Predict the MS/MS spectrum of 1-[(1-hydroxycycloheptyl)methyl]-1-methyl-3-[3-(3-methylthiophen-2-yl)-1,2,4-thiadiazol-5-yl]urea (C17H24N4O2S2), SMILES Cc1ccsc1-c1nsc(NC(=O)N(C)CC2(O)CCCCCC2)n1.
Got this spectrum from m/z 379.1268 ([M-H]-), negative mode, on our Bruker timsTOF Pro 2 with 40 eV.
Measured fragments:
mz,intensity
72.986,3
109.011,3
112.051,18
137.017,3
196.001,100
206.130,14
224.140,39
267.038,6
361.115,6
379.127,5
CCS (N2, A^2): 199.0
